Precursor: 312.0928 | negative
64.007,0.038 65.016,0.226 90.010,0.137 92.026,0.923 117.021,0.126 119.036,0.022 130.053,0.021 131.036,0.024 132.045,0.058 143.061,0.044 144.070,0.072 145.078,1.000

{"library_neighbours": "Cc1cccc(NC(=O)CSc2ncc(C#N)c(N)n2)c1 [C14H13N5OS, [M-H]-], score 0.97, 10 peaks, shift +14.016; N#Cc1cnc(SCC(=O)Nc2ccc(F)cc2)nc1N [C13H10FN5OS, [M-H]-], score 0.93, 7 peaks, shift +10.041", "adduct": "[M-H]-", "neutral_mass": "313.0997", "formula": "C15H15N5OS", "fragments": "132.045 C8H6NO-, 117.021 C5HN4-, 92.026 C4H2N3-, 90.010 C4N3-", "smiles": "C(#N)c1cnc(SCC(=O)Nc2ccc(C)c(C)c2)nc1N", "instrument": "Bruker timsTOF Pro 2", "collision_energy": "60 eV", "ccs": "174.1"}
